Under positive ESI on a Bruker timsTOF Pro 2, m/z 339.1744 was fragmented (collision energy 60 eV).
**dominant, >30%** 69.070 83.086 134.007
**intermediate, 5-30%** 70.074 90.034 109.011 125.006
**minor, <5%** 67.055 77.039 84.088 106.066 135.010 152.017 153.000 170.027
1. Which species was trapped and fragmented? [M+H]+
2. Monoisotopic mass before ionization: 338.1664
3. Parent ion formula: C17H27N2O3S+
4. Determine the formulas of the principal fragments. 134.007 C7H4NS+; 83.086 C6H11+; 69.070 C5H9+
5. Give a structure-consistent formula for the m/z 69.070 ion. C5H9+
6. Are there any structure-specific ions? 77.039 = phenyl
7. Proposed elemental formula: C17H26N2O3S
8. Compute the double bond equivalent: 6
9. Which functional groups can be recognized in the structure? amide; sulfonamide; benzene ring
10. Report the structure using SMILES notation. CC1CCC(C)(C(=O)NCc2ccccc2S(N)(=O)=O)C1(C)C
